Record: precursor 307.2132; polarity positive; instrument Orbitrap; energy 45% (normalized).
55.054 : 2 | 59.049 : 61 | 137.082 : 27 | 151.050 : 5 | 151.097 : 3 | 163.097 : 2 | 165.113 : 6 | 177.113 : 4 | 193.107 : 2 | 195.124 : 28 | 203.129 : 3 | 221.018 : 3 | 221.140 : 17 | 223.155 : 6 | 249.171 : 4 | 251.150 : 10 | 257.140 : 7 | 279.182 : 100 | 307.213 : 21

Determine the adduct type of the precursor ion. [M+H]+. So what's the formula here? C16H26N4O2. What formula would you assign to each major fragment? 279.182 C14H23N4O2+; 221.140 C11H17N4O+; 195.124 C9H15N4O+; 137.082 C6H9N4+; 59.049 C3H7O+. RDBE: 6. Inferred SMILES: COCCn1c(C2CCC2)nnc1N1CCOC2(CCC2)C1.
